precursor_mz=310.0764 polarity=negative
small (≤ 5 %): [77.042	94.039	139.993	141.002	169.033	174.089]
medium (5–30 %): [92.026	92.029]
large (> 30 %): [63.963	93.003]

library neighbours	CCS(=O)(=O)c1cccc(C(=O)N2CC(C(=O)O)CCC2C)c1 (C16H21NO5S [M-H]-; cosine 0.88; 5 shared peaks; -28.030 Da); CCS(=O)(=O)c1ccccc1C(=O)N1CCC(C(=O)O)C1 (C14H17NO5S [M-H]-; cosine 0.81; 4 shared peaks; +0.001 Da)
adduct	[M-H]-
candidate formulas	C9H18ClF4N3S (-3.0 ppm), C14H17NO5S (+3.0 ppm), C12H14FN5O2S (-5.0 ppm), C7H17F3N3O5P (-6.8 ppm), C7H9F4N9O (-9.5 ppm); 50 CHNOPSFCl formulas within 10 ppm
formula	C14H17NO5S
rdbe	7
smiles	CCS(=O)(=O)c1cccc(C(=O)NC2CC(C(=O)O)C2)c1
instrument	Bruker timsTOF Pro 2
collision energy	60 eV
ccs	168.7
